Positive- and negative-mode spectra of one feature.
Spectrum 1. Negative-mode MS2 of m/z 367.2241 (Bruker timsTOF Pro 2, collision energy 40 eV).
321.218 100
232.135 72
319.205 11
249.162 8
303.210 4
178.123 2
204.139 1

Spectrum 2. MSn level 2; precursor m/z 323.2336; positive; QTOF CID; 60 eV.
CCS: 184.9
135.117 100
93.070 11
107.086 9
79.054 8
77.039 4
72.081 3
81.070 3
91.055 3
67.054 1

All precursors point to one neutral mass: 322.2259 from 367.2241 as [M+HCOO]-, 322.2263 from 323.2336 as [M+H]+.
formula: C18H30N2O3
fragments: from the [M+HCOO]- precursor, 321.218 C18H29N2O3-; 303.210 C18H27N2O2-; 249.162 C14H21N2O2-; 232.135 C14H18NO2-
smiles: C(O)C(C)(C)NC(=O)C(C)NC(=O)C12CC3CC(CC(C3)C1)C2
